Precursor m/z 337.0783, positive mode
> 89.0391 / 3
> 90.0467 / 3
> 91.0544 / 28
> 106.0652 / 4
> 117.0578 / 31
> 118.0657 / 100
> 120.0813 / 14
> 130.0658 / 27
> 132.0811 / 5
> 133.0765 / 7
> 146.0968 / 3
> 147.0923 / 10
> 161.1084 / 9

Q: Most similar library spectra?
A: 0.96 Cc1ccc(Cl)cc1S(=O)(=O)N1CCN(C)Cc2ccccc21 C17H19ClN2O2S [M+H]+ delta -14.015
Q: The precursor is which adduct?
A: [M+H]+
Q: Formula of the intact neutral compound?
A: C16H17ClN2O2S
Q: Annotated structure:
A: CN1CCN(S(=O)(=O)c2cccc(Cl)c2)c2ccccc2C1
Q: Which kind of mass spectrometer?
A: Bruker timsTOF Pro 2
Q: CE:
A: 60 eV
Q: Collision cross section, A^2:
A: 171.0
